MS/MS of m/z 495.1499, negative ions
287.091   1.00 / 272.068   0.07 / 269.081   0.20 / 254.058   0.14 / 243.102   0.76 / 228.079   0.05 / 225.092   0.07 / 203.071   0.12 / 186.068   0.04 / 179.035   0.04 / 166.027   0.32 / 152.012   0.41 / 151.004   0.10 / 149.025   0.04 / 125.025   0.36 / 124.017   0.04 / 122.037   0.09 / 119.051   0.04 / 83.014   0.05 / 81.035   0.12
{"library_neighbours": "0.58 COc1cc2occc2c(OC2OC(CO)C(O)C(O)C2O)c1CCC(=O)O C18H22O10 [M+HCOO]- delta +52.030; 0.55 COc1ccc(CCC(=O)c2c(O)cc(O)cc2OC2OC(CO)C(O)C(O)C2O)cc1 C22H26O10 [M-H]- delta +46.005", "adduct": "[M+HCOO]-", "neutral_mass": "450.1526", "formula": "C22H26O10", "fragments": "287.091 C16H15O5-, 269.081 C16H13O4-, 254.058 C15H10O4-, 243.102 C15H15O3-, 203.071 C12H11O3-, 166.027 C8H6O4-, 125.025 C6H5O3-, 81.035 C5H5O-", "np_class": "Shikimates and Phenylpropanoids / Flavonoids / Chalcones", "groups": "ketone, phenol, alcohol, methoxy, glycoside, benzene ring", "name": "Asebotin", "smiles": "COc1cc(O)c(C(=O)CCc2ccc(O)cc2)c(OC2OC(CO)C(O)C(O)C2O)c1", "main_family": "Ericaceae", "instrument": "Orbitrap ID-X", "collision_energy": "NCE 60"}
